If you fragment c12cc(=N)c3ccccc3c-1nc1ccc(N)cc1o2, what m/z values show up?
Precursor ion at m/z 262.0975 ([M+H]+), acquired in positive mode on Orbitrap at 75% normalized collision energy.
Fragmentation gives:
Tall [over 30%]:
92.0496 106.0653 140.0497 190.0656 245.0714 [C16H9N2O+] 262.0980 [C16H12N3O+]
Medium [5 to 30%]:
65.0387 80.0496 104.0496 129.0449 131.0605 180.0812 192.0686 206.0842 216.0687 [C15H8N2+] 217.0767 [C15H9N2+] 218.0844 [C15H10N2+] 220.0877 233.0953 [C15H11N3+] 260.0824
